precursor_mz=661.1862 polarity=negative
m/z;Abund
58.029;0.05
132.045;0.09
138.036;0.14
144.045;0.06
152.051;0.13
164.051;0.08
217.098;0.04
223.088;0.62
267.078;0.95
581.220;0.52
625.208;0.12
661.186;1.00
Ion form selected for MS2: [M+Cl]-. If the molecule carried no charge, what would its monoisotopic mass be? 626.2188. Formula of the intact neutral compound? C31H32F2N4O8. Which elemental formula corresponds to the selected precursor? C31H32ClF2N4O8-. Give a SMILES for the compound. CC(=O)NCC1CN(c2ccc(OCC3(O)CCN(c4cc5c(cc4F)c(=O)c(C(=O)O)cn5C4CC4)CC3)c(F)c2)C(=O)O1. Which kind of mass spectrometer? Orbitrap ID-X. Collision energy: stepped or merged NCE 20/30/60.
